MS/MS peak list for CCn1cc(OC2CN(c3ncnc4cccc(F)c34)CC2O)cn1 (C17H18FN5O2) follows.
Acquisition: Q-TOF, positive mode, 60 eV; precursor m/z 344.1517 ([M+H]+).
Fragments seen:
<mass_to_charge>147.036 148.042 149.051 164.062 169.076 173.052 176.062 188.063 189.083 196.087 199.067 216.094</mass_to_charge>
<intensity>13 8 35 12 23 9 72 9 79 19 100 84</intensity>
CCS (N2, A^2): 183.8
